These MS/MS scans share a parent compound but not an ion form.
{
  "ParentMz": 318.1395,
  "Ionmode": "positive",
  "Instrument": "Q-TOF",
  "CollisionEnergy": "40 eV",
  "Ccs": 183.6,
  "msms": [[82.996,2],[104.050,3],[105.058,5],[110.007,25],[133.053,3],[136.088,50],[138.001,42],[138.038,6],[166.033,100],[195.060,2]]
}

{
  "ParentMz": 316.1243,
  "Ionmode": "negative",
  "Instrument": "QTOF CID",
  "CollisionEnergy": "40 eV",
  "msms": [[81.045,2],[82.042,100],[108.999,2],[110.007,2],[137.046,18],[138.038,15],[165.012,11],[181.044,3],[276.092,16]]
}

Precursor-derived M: 317.1322 from 318.1395 as [M+H]+; 317.1316 from 316.1243 as [M-H]-.
Q: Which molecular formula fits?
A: C15H19N5OS
Q: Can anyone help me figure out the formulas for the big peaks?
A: from the [M-H]- precursor, 276.092 C12H14N5OS-, 165.012 C7H5N2OS-, 138.038 C7H8NS-, 137.046 C5H5N4O-, 82.042 C3H4N3-
Q: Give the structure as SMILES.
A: CCSc1ccc(C(=O)NCCc2nncn2C2CC2)cn1
